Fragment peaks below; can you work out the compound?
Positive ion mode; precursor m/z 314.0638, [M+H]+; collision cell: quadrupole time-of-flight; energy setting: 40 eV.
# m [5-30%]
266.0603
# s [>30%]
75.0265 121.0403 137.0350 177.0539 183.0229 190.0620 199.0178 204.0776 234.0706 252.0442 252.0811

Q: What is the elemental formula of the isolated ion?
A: C12H16N3O3S2+
Q: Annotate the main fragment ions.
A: 266.0603 C11H12N3O3S+; 252.0442 C10H10N3O3S+; 234.0706 C11H12N3OS+; 75.0265 C3H7S+
Q: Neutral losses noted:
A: CH4S (methanethiol) to 266.0603
Q: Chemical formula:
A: C12H15N3O3S2
Q: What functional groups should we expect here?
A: sulfone, thioether, pyridine
Q: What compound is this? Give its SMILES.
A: CSC(C)Cc1nc(-c2ccnc(S(C)(=O)=O)c2)no1
